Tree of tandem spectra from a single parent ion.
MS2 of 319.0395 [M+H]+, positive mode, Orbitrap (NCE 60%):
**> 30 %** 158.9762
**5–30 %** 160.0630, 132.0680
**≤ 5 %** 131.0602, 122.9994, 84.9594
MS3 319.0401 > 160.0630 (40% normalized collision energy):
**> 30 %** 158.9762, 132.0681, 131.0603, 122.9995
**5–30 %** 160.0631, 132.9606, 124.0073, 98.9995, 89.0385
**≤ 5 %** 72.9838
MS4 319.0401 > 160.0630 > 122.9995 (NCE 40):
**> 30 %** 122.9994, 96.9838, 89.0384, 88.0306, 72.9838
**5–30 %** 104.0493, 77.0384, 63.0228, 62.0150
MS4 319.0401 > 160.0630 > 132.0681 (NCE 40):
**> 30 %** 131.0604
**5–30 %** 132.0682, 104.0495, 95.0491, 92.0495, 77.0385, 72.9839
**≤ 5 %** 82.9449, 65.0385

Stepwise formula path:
C16H13Cl2N2O+ -(C7H5Cl2)-> C9H8N2O+ -(CO)-> C8H8N2+
formula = C16H12Cl2N2O
smiles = Cc1nc2ccccc2n(Cc2c(Cl)cccc2Cl)c1=O
